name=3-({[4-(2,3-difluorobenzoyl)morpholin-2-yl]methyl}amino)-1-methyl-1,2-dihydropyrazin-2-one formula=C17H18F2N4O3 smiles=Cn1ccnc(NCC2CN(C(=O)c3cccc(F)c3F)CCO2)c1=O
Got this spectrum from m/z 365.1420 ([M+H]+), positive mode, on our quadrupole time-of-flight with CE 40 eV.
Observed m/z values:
#,m/z,相対強度,帰属
1,111.056,0.04,C5H7N2O+
2,113.020,0.04,C6H3F2+
3,136.087,0.04,C7H10N3+
4,138.067,0.25,
5,141.015,0.80,C7H3F2O+
6,164.082,1.00,C8H10N3O+
7,182.093,0.28,C8H12N3O2+
8,184.057,0.06,C9H8F2NO+
9,185.041,0.28,C9H7F2O2+
10,240.083,0.02,C12H12F2NO2+
11,365.143,0.14,C17H19F2N4O3+
